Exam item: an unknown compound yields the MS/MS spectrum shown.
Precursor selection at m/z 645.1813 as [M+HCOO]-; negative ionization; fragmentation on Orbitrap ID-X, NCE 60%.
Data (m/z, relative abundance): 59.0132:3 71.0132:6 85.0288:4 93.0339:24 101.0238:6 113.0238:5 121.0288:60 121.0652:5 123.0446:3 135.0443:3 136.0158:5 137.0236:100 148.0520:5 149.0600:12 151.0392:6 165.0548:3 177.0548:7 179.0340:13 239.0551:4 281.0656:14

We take [M+HCOO]-, so the intact neutral weighs 645.1813 - 44.9982 = 600.1831 Da.
Within 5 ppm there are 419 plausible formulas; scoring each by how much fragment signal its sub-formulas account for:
C29H27F3N4O7 -0.1 ppm, 100%
C25H32F4O12 +0.2 ppm, 100%
C25H41ClO10S2 +0.2 ppm, 100%
C27H24N10O7 +0.3 ppm, 100%
C30H32O13 -2.0 ppm, 100%
Fragment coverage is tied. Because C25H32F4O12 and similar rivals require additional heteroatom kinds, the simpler C30H32O13 is chosen (-2.0 ppm; RDBE 15).
Subformula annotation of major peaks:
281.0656 C13H13O7-, loss of C18H20O8
179.0340 C9H7O4-, loss of C22H26O11
137.0236 C7H5O3-, loss of C24H28O12
121.0288 C7H5O2-, loss of C24H28O13
93.0339 C6H5O-, loss of C25H28O14
Substructures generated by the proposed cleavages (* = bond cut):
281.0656 *C1OC(COC(=O)c2ccc(O)cc2)C(O)C(O)C1O
179.0340 *OC(*)COC(=O)c1ccc(O)cc1
137.0236 *OC(=O)c1ccc(O)cc1
93.0339 *c1ccc(O)cc1
The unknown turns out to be mudanpioside C; its formula is C30H32O13 and its SMILES is O1C2OC3(C)CC1(O)C1CC3(OC3OC(COC(=O)c4ccc(O)cc4)C(O)C(O)C3O)C21COC(=O)c1ccccc1.
Ontology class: Lipids and lipid-like molecules / Prenol lipids
Genus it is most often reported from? Paeonia
